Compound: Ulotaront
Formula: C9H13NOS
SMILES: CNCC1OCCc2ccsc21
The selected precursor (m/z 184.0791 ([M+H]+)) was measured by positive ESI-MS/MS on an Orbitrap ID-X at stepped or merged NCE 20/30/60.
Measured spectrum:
+++ (>30%) at m/z 91.0541, 125.0420 [C7H9S+], 135.0263 [C8H7S+], 184.0794 [C9H14NOS+].
++ (5-30%) at m/z 97.0106 [C5H5S+], 111.0263 [C6H7S+], 123.0263 [C7H7S+], 153.0370 [C8H9OS+].
